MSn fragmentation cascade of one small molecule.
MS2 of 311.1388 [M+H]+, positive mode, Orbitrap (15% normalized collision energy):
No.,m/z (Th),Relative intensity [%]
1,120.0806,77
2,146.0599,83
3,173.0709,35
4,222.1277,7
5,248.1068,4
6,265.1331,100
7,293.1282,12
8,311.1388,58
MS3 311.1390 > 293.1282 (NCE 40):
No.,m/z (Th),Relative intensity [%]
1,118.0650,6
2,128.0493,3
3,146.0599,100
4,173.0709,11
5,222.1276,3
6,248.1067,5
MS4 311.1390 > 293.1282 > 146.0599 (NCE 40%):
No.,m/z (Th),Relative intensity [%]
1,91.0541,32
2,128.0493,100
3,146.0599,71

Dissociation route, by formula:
C18H19N2O3+ -(H2O)-> C18H17N2O2+ -(C9H9NO)-> C9H8NO+
Give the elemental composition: C18H18N2O3. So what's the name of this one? N-(2,3-dihydro-1H-indol-1-ylcarbonyl)-L-phenylalanine. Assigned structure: c12ccccc1N(C(=O)NC(Cc1ccccc1)C(=O)O)CC2.
